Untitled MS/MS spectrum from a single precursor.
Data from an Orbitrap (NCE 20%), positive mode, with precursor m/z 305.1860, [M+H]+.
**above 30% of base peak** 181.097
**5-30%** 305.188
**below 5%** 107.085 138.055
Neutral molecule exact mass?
304.1787
Elemental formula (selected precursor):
C17H25N2O3+
Give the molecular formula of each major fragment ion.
181.097 C9H13N2O2+; 138.055 C7H8NO2+; 107.085 C8H11+
Annotation, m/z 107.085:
C8H11+
How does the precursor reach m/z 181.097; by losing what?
C8H12O
What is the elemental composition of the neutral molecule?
C17H24N2O3
Degrees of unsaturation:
7
functional_groups:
amide, piperazine, furan
Translate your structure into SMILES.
O=C(CCC1CCCC1)N1CCN(C(=O)c2ccco2)CC1
